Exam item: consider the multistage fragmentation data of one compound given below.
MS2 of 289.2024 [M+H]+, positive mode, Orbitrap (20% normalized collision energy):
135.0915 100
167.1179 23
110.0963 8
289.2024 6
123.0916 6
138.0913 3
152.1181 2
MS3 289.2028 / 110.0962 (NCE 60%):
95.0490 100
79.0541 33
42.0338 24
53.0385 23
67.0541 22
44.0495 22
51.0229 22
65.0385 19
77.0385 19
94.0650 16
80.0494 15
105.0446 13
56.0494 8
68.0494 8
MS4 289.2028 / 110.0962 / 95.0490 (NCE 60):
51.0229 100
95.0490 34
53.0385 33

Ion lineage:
C16H25N4O+, minus C9H13N3O gives C7H12N+
FORMULA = C16H24N4O
SMILES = c1(CNC(=O)C2NCC23CCCC3)c(C2CC2)cnn1C
